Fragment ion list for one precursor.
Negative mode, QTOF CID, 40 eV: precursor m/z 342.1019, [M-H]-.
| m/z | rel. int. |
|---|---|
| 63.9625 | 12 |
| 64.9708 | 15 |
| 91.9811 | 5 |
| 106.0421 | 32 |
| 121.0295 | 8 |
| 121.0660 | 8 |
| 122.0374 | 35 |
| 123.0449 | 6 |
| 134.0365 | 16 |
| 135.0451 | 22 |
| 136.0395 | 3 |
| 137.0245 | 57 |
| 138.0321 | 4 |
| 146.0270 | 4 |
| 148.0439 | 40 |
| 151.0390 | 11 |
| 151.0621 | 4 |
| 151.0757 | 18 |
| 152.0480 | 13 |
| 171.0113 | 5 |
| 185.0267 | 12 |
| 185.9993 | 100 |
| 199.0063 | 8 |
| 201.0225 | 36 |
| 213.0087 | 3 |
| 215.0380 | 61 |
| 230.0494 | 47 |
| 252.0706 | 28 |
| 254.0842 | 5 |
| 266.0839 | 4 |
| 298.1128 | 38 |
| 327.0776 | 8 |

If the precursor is [M-H]-, then M = 342.1019 + 1.0073 = 343.1092 Da.
How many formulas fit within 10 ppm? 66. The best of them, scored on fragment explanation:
C15H21NO6S +0.6 ppm, 100%
C17H18N3O3P +1.7 ppm, 95%
C16H14FN5O3 +3.2 ppm, 95%
C16H17N5O2S -3.3 ppm, 98%
C9H22N5O5PS +3.6 ppm, 97%
C15H21NO6S explains m/z 213.0087 as C8H7NO4S-, a fragment for which C16H17N5O2S has no subformula.
Preferred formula C15H21NO6S -- +0.6 ppm, RDBE 6, strongest fragment support.
The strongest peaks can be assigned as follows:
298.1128 C14H20NO4S-, loss of carbon dioxide (CO2)
230.0494 C9H12NO4S-, loss of C6H8O2
215.0380 C9H11O4S-, loss of C6H9NO2
201.0225 C8H9O4S-, loss of C7H11NO2
148.0439 C5H10NO2S-, loss of C10H10O4
Name: 1-(2,5-dimethoxy-4-methylbenzenesulfonyl)piperidine-4-carboxylic acid; Formula: C15H21NO6S; SMILES: COc1cc(S(=O)(=O)N2CCC(C(=O)O)CC2)c(OC)cc1C
